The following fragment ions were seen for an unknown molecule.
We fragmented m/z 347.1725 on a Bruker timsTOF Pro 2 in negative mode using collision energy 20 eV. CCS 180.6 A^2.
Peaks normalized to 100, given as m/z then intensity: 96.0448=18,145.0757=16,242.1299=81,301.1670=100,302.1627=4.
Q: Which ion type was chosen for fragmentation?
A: [M+HCOO]-
Q: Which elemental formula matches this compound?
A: C16H22N4O2
Q: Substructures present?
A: amide, alcohol, tertiary amine, pyridine, piperidine, imidazole
Q: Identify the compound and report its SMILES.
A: Cc1ccc2ncc(CN3CCCC(O)(CC(N)=O)C3)n2c1
